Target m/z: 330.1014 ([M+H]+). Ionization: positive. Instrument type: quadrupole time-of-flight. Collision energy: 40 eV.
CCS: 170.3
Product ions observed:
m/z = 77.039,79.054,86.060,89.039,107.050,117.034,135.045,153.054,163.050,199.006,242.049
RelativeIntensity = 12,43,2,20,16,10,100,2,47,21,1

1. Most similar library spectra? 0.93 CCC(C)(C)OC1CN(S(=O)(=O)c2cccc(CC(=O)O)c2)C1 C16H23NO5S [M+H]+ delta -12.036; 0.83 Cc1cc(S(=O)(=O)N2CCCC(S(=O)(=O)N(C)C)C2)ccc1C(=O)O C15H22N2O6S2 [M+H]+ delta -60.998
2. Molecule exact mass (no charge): 329.0933
3. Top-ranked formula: C14H19NO6S
4. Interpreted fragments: 199.006 C8H7O4S+, 135.045 C8H7O2+, 79.054 C6H7+
5. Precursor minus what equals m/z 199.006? C6H13NO2
6. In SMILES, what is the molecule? CN(CC1COCCO1)S(=O)(=O)c1ccc(CC(=O)O)cc1
7. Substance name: 2-(4-{[(1,4-dioxan-2-yl)methyl](methyl)sulfamoyl}phenyl)acetic acid
